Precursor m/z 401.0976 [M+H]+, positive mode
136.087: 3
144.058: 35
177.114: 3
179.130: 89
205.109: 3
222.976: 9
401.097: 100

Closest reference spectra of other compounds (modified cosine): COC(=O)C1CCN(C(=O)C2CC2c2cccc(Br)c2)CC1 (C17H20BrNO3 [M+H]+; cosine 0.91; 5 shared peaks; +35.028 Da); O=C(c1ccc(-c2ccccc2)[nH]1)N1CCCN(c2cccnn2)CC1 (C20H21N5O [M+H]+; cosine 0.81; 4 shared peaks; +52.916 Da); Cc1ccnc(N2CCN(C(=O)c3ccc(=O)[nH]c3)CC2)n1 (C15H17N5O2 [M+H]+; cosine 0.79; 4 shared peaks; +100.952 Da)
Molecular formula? C19H21BrN4O
Peak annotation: 222.976 C10H8BrO+, 179.130 C9H15N4+, 144.058 C8H6N3+, 136.087 C7H10N3+
Structure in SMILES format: Cc1nccnc1N1CCN(C(=O)C2CC2c2ccc(Br)cc2)CC1
Instrument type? Bruker timsTOF Pro 2
Which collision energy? 20 eV
Collision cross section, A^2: 184.9
